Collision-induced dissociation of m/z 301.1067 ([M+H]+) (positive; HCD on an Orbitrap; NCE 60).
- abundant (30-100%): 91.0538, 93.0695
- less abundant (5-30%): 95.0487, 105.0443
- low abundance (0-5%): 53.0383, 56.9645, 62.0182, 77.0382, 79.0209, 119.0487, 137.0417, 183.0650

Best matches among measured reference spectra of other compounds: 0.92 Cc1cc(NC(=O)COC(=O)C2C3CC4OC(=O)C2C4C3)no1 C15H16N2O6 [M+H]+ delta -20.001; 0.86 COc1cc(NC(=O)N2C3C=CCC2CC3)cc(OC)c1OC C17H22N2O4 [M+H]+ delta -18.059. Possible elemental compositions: C17H16O5 (-1.2 ppm), C12H25ClO2S2 (+3.2 ppm), C10H22ClN2O4P (-3.8 ppm); 25 CHNOPSFCl formulas within 5 ppm. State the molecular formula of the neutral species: C17H16O5. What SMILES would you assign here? O=C(COC(=O)C1C2CC3OC(=O)C1C3C2)c1ccccc1. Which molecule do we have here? 2-oxo-2-phenylethyl 2-oxohexahydro-2H-3,5-methanocyclopenta[b]furan-7-carboxylate.
